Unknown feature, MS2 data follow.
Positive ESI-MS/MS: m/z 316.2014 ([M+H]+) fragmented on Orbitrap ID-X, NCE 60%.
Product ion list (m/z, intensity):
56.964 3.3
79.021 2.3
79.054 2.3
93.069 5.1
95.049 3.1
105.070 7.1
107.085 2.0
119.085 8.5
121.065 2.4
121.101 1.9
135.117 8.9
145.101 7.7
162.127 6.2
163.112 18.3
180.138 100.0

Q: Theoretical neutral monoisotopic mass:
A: 315.1947
Q: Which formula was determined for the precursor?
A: C18H26N3O2+
Q: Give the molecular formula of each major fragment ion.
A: 180.138 C11H18NO+, 163.112 C11H15O+, 145.101 C11H13+, 135.117 C10H15+, 119.085 C9H11+
Q: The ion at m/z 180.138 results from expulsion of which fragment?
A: C7H8N2O
Q: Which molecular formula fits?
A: C18H25N3O2
Q: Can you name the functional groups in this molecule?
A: amide, alcohol, primary amine, nitrile, piperidine, pyrrolidine
Q: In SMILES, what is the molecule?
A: N#CC1CC2CC2N1C(=O)C(N)C12CC3CC(CC(O)(C3)C1)C2
Q: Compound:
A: Saxagliptin
